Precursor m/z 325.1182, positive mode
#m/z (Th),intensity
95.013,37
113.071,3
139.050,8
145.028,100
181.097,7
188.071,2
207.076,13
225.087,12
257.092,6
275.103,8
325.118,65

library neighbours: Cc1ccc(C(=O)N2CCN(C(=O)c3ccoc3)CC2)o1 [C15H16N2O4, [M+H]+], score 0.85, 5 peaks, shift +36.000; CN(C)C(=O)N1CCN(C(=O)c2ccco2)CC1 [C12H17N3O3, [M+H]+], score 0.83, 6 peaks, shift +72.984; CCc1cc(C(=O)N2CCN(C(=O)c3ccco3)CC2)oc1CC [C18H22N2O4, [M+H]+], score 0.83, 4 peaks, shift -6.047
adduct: [M+H]+
neutral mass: 324.1110
candidate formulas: C18H16N2O4 (-0.3 ppm), C13H19F3N2O2S (-3.1 ppm), C13H25ClN2OS2 (+3.8 ppm), C11H13F5N6 (-3.9 ppm), C7H19ClF2N6O4 (-4.7 ppm); 30 CHNOPSFCl formulas within 5 ppm
formula: C18H16N2O4
precursor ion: C18H17N2O4+
smiles: O=C(c1ccco1)N1CCN(C(=O)c2cc3ccccc3o2)CC1
instrument: Orbitrap ID-X
collision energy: 20% (normalized)
